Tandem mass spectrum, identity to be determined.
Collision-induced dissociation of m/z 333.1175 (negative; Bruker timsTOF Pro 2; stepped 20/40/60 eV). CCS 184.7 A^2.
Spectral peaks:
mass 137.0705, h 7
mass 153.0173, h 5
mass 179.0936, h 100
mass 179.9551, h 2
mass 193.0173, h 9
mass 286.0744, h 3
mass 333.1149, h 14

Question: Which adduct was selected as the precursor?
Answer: [M-H]-
Question: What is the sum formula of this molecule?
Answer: C16H16F2N4O2
Question: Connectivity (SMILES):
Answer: Nc1nc(O)cc(C2CCN(C(=O)Cc3cccc(F)c3F)C2)n1
